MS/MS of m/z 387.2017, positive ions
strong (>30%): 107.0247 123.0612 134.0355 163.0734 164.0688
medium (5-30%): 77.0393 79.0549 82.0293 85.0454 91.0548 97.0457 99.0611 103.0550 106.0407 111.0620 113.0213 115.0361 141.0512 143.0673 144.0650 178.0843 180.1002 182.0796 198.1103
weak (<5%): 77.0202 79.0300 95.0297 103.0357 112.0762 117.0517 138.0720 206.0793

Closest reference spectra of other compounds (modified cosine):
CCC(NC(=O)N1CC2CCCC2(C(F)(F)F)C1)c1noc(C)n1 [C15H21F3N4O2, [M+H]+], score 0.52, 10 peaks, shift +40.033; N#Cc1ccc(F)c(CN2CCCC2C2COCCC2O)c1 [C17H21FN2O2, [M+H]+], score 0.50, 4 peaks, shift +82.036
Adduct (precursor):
[M+H]+
Neutral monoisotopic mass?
386.1930
State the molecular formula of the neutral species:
C18H25F3N4O2
Precursor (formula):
C18H26F3N4O2+
What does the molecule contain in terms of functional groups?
alcohol, nitrile, urea, piperidine, trifluoromethyl
Can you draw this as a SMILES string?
CC(C)(C)n1cc(C#N)cc1NC(=O)N1CCC(C(C)(O)C(F)(F)F)CC1
Instrument:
Bruker timsTOF Pro 2
Collision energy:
60 eV
Collision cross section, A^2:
196.2
